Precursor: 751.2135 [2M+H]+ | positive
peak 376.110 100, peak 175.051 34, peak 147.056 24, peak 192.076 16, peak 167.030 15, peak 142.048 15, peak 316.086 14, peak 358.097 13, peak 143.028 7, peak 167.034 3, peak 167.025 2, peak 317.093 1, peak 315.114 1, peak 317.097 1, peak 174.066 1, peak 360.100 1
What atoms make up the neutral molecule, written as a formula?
C18H15F2N3O4
Enter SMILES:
O=C(O)CC(NC(=O)Cn1c(=O)[nH]c2ccccc21)c1ccc(F)cc1F
Instrument:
Bruker timsTOF Pro 2
Energy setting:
20/40/60 eV combined
CCS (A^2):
258.5
